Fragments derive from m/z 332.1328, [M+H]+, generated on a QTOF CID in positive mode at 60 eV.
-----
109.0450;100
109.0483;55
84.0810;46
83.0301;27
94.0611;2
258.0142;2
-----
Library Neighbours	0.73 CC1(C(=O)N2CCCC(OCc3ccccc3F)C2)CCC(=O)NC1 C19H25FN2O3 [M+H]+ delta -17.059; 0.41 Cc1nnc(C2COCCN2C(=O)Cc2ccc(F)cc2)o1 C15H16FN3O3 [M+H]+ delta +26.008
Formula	C15H22FNO4S
Fragments	109.0450 C7H6F+, 84.0810 C5H10N+
Smiles	COCC1CN(S(=O)(=O)Cc2cccc(F)c2)CC(C)(C)O1
